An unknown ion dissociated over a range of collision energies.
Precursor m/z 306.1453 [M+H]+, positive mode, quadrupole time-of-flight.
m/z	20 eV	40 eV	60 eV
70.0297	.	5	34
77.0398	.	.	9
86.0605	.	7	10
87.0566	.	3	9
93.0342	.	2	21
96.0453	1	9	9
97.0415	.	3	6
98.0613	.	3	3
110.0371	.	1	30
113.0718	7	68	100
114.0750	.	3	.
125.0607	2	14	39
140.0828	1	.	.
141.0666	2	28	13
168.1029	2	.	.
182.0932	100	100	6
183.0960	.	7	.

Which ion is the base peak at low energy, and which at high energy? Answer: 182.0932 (C8H12N3O2+) and 113.0718 (C5H9N2O+), respectively.
FRAGMENTS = 182.0932 C8H12N3O2+, 141.0666 C6H9N2O2+, 125.0607 C7H9O2+, 113.0718 C5H9N2O+, 110.0371 C4H4N3O+, 93.0342 C6H5O+, 70.0297 C3H4NO+
FORMULA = C15H19N3O4
SMILES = COc1cccc(OCCNC(=O)Nc2c(C)noc2C)c1
NAME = 3-(3,5-dimethyl-1,2-oxazol-4-yl)-1-[2-(3-methoxyphenoxy)ethyl]urea
